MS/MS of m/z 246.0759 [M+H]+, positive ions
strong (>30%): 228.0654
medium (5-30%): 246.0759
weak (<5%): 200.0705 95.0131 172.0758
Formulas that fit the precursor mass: C11H13F2NOS (+0.1 ppm), C13H11NO4 (-0.8 ppm), C5H13ClFN5O3 (-1.9 ppm), C7H12N5O3P (+3.5 ppm), C14H12FNS (+4.8 ppm); 10 CHNOPSFCl formulas within 5 ppm
What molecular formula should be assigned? C13H11NO4
Identify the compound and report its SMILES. Cc1ccc(C(=O)O)cc1NC(=O)c1ccco1
Which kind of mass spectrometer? Orbitrap ID-X
Energy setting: NCE 20%
